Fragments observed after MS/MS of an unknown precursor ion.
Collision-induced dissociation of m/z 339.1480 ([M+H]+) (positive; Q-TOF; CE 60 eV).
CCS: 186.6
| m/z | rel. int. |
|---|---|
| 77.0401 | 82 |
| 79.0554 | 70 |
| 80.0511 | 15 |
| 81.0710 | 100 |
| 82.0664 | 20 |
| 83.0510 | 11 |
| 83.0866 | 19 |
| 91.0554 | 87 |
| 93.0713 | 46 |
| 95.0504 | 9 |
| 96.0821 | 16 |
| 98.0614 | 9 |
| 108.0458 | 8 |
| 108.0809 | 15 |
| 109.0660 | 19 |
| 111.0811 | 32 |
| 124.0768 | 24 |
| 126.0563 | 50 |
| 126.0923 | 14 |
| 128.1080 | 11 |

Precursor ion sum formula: C17H24ClN2O3+. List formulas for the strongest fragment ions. 126.0563 C6H8NO2+, 124.0768 C7H10NO+, 111.0811 C7H11O+, 93.0713 C7H9+, 91.0554 C7H7+, 81.0710 C6H9+, 79.0554 C6H7+, 77.0401 C6H5+. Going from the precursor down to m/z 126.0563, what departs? C11H16ClNO. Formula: C17H23ClN2O3. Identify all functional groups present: urea; benzene ring; pyrrolidine; aryl chloride. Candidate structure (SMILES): CC(CNC(=O)N1CCC2(CCOC2)C1)Oc1ccc(Cl)cc1. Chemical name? N-[(2S)-2-(4-chlorophenoxy)propyl]-2-oxa-7-azaspiro[4.4]nonane-7-carboxamide.
